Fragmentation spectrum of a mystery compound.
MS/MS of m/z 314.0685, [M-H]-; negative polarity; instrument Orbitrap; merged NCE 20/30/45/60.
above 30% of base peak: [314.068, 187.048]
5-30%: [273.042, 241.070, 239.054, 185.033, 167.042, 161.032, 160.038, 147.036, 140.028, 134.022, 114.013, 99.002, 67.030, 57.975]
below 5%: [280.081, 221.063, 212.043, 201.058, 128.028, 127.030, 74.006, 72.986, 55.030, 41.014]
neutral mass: 315.0766
precursor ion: C12H11F3N5S-
fragments: 187.048 C8H6F3N2-, 161.032 C6H4F3N2-, 160.038 C7H5F3N-, 114.013 C3H4N3S-, 99.002 C3H3N2S-
formula: C12H12F3N5S
groups: aniline nitrogen, pyridine, trifluoromethyl
smiles: C(F)(F)(F)c1ccc(NC2CN(c3nnc(C)s3)C2)nc1
